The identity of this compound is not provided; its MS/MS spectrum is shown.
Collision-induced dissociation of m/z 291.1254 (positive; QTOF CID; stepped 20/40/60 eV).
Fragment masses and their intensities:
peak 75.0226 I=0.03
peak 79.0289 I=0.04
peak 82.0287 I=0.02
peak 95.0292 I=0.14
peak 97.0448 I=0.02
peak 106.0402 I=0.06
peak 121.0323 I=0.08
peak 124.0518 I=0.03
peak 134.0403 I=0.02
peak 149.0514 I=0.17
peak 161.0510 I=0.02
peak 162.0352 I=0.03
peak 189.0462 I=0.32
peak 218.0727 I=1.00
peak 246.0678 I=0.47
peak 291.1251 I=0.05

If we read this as [M+H]+, the neutral should be 291.1254 - 1.0073 = 290.1181 Da.
The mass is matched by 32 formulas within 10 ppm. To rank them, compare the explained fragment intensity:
C14H15FN4O2 +0.8 ppm, 100%
C9H16ClFN8 +3.7 ppm, 89%
C15H19N2O2P -1.0 ppm, 85%
C16H19ClN2O -1.6 ppm, 77%
C14H15FN4O2 accounts for the largest share of fragment intensity and is selected (+0.8 ppm, RDBE 9).
Formulas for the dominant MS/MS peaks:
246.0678 C12H9FN3O2+, loss of dimethylamine or ethylamine (C2H7N)
218.0727 C11H9FN3O+, loss of C3H7NO
189.0462 C10H6FN2O+, loss of C4H10N2O
106.0402 C5H4N3+, loss of C9H12FNO2
95.0292 C6H4F+, loss of C8H12N4O2
79.0289 C4H3N2+, loss of C10H13FN2O2
75.0226 C6H3+, loss of C8H13FN4O2
Structure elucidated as CCNC(=O)CNc1nccc(Oc2ccc(F)cc2)n1; its formula is C14H15FN4O2.
